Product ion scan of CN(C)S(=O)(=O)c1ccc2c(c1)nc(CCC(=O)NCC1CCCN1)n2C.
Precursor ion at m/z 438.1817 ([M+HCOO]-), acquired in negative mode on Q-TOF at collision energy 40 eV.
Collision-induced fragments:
big peaks [>30%]: 392.1752 [C18H26N5O3S-],238.0654 [C10H12N3O2S-],292.0762 [C13H14N3O3S-]. mid-size peaks [5-30%]: 264.0802 [C12H14N3O2S-],153.1030 [C8H13N2O-],194.0155,266.0967 [C12H16N3O2S-],284.1626. small peaks [<5%]: 250.0681,125.0731 [C6H9N2O-],251.0726.
